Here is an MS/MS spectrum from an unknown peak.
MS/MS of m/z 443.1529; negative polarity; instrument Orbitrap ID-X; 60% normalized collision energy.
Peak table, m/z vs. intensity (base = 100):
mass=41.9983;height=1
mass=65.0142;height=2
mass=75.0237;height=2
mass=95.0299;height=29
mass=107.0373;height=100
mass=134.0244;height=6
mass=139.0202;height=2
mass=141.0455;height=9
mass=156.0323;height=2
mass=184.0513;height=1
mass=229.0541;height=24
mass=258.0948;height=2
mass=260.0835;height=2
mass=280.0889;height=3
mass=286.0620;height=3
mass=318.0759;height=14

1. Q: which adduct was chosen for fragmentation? [M-H]-
2. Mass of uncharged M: 444.1598
3. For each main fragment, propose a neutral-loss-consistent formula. 318.0759 C17H10N4O3-; 229.0541 C11H6FN4O-; 141.0455 C9H5N2-; 134.0244 C7H4NO2-; 95.0299 C6H4F-
4. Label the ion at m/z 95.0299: C6H4F-
5. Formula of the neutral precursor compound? C25H21FN4O3
6. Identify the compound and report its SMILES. CCOc1ccc(NC(=O)c2cnn(-c3ccccc3)c2NC(=O)c2ccccc2F)cc1
